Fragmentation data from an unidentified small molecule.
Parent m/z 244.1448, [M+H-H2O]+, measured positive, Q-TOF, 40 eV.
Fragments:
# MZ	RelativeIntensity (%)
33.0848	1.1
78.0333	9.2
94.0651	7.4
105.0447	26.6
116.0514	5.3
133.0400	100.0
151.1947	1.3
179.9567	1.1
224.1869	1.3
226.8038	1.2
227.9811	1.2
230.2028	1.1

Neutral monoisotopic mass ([M+H-H2O]+): 244.1448 + 17.0033 = 261.1481 Da
Tolerance 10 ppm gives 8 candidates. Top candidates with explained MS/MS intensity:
C14H19N3O2 +1.4 ppm, 95%
C12H24NO3P -4.9 ppm, 91%
C13H24ClNO2 -5.6 ppm, 69%
C9H19F4N3O +6.4 ppm, 64%
C7H16FN9O +7.3 ppm, 95%
Tie-break: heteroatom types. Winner C14H19N3O2 (+1.4 ppm, RDBE 7); runner-up C7H16FN9O needs more element kinds.
Proposed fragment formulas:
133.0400 C7H5N2O+, loss of C7H13N
105.0447 C6H5N2+, loss of C8H13NO
94.0651 C6H8N+, loss of C8H10N2O
78.0333 C5H4N+, loss of C9H14N2O
These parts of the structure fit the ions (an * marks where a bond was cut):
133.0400 *C(=O)c1cc(C#N)cn1C
105.0447 *c1cc(C#N)cn1C
78.0333 *c1cc(*)n(C)c1
Verdict: 5-[2-(2-hydroxypropan-2-yl)pyrrolidine-1-carbonyl]-1-methyl-1H-pyrrole-3-carbonitrile, formula C14H19N3O2, SMILES Cn1cc(C#N)cc1C(=O)N1CCCC1C(C)(C)O.
